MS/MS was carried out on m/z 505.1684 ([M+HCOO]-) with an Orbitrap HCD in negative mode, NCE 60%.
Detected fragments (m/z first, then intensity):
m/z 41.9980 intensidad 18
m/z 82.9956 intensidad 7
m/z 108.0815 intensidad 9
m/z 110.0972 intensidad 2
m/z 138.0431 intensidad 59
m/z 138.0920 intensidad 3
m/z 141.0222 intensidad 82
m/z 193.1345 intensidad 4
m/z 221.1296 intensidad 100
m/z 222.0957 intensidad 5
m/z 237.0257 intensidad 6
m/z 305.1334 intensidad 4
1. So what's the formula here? C23H29ClN4O2S
2. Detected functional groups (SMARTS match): amide; pyridine; thiophene; aryl chloride
3. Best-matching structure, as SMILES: Cc1ncc(Cl)cc1NCc1ccc(C(=O)NC(CC2CCCC2)C(=O)NC2CC2)s1
